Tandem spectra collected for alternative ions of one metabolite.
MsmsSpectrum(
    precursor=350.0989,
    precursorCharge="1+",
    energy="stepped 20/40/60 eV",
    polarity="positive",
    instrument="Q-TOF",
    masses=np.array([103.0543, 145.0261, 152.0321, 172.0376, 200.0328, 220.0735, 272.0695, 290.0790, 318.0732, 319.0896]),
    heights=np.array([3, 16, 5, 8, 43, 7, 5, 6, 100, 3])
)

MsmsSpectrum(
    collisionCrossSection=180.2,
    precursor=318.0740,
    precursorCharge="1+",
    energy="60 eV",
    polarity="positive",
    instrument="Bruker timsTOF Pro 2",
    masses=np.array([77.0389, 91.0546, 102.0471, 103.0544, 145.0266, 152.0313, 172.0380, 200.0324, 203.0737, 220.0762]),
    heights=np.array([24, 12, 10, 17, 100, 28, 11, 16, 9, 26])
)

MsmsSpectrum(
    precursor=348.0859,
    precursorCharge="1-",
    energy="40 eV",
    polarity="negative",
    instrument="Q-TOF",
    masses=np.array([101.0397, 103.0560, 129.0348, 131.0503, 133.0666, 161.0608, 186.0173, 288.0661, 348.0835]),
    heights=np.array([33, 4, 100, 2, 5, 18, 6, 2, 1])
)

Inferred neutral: 349.0916 from 350.0989 as [M+H]+; 349.0929 from 318.0740 as [M+H-CH3OH]+; 349.0932 from 348.0859 as [M-H]-
{"formula": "C18H14F3NO3", "fragments": "from the [M+H]+ precursor, 318.0732 C17H11F3NO2+, 290.0790 C16H11F3NO+, 220.0735 C15H10NO+, 172.0376 C8H5F3N+, 145.0261 C7H4F3+", "smiles": "COCc1c(C(=O)Nc2ccc(C(F)(F)F)cc2)oc2ccccc12", "name": "3-(methoxymethyl)-N-[4-(trifluoromethyl)phenyl]-1-benzofuran-2-carboxamide"}
